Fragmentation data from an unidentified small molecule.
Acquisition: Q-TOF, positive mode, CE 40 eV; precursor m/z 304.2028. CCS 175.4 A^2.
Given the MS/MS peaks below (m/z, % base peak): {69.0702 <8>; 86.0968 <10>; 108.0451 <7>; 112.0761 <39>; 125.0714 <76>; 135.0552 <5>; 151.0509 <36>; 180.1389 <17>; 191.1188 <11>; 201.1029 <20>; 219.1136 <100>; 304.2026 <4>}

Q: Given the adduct [M+H]+, what is the neutral mass? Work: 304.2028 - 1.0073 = 303.1955 Da.
At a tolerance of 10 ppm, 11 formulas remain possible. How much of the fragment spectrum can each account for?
C10H25N9S +0.5 ppm, 47%
C14H26FN3O3 -1.0 ppm, 46%
C17H25N3O2 +2.8 ppm, 100%
C12H26ClN7 +5.6 ppm, 48%
C10H22FN9O +7.9 ppm, 57%
We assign C17H25N3O2, which fits the MS/MS peaks best (+2.8 ppm; RDBE = 7).
Main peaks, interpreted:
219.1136 C12H15N2O2+, loss of piperidine (C5H11N)
201.1029 C12H13N2O+, loss of C5H13NO
191.1188 C11H15N2O+, loss of C6H11NO
180.1389 C11H18NO+, loss of C6H8N2O
125.0714 C6H9N2O+, loss of C11H17NO
112.0761 C6H10NO+, loss of C11H16N2O
86.0968 C5H12N+, loss of C12H14N2O2
Structural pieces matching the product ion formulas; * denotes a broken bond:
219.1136 *C(=O)C1CCC(Nc2cc(CO)ccn2)C1
201.1029 *Cc1ccnc(NC2CCC(C(*)=O)C2)c1
191.1188 *C1CCC(Nc2cc(CO)ccn2)C1
180.1389 *C1CCC(C(=O)N2CCCCC2)C1
Solution: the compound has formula C17H25N3O2 and SMILES O=C(C1CCC(Nc2cc(CO)ccn2)C1)N1CCCCC1.
